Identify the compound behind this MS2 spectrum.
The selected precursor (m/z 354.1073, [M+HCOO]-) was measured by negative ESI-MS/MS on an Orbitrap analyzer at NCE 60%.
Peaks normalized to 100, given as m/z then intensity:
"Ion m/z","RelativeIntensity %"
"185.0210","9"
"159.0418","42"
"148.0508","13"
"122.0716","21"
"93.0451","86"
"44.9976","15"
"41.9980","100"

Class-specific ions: 41.9980 = cyanate
Assigned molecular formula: C15H14F3N3O
Ring/double-bond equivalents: 9
Structural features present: amide, benzene ring, imidazole, trifluoromethyl
Compound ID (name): 1-{1H,4H,5H,6H,7H-IMIDAZO[4,5-C]PYRIDIN-5-YL}-2-[3-(TRIFLUOROMETHYL)PHENYL]ETHAN-1-ONE
Candidate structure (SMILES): c1c(CC(=O)N2CCc3nc[nH]c3C2)cccc1C(F)(F)F
